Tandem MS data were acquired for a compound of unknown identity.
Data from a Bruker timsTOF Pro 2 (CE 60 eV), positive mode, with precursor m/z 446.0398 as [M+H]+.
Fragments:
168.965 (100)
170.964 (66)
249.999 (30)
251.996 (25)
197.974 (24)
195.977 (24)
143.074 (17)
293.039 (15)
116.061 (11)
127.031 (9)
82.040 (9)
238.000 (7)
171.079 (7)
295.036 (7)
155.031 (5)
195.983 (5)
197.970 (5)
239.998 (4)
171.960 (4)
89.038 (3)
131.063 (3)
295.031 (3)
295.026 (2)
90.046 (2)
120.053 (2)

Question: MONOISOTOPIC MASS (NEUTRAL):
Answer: 445.0305
Question: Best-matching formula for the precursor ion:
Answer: C19H18BrClN5O+
Question: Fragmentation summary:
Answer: 293.039 C12H14BrN4+; 168.965 C7H6Br+; 82.040 C3H4N3+
Question: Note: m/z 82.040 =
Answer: C3H4N3+
Question: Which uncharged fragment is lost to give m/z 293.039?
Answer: C7H4ClNO
Question: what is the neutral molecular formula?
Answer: C19H17BrClN5O
Question: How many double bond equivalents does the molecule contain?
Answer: 13
Question: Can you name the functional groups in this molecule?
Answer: urea, benzene ring, aryl chloride, aryl bromide
Question: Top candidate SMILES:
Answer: O=C(Nc1ccc(Cl)cc1)N1CCn2c(Cc3cccc(Br)c3)nnc2C1
